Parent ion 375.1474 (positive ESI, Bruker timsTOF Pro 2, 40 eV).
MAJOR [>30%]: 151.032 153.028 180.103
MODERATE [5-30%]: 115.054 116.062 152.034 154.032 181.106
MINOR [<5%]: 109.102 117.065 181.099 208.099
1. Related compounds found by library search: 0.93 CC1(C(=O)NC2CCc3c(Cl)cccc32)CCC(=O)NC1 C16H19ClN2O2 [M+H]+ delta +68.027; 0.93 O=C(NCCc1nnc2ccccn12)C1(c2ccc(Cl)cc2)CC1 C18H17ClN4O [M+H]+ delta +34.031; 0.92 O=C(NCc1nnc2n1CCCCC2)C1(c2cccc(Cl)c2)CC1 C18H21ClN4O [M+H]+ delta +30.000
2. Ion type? [M+H]+
3. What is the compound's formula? C20H23ClN2O3
4. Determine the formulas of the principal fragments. 180.103 C10H14NO2+; 151.032 C9H8Cl+; 116.062 C9H8+
5. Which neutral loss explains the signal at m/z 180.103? C10H10ClNO
6. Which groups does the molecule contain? amide, imide, benzene ring, aryl chloride
7. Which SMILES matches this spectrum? CC(C(=O)NC1CCc2cc(Cl)ccc21)N1C(=O)C2CCCCC2C1=O
8. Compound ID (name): N-(5-chloro-2,3-dihydro-1H-inden-1-yl)-2-(1,3-dioxo-octahydro-1H-isoindol-2-yl)propanamide
